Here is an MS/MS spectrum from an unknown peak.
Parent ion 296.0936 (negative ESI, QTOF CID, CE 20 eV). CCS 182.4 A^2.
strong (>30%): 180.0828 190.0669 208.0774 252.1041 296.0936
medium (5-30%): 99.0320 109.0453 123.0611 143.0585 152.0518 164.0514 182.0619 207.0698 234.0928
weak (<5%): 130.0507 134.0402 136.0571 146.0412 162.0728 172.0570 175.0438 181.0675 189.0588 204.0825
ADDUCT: [M-H]-
FORMULA: C14H16FNO5
RDBE: 7
SMILES: O=C(O)CN(Cc1ccc(F)cc1)C(=O)C1COCCO1
NAME: 2-[1-(1,4-dioxan-2-yl)-N-[(4-fluorophenyl)methyl]formamido]acetic acid
